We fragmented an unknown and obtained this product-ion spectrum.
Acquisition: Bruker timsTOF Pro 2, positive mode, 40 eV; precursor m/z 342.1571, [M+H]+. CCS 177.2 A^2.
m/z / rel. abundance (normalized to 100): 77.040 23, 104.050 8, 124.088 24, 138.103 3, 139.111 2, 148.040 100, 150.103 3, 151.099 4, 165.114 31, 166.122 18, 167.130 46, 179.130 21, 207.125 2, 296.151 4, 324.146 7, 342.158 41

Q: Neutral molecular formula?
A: C17H19N5O3
Q: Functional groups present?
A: amide, benzene ring
Q: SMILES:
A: CC(C)c1nnc2n1CCN(C(=O)Cn1c(=O)oc3ccccc31)C2
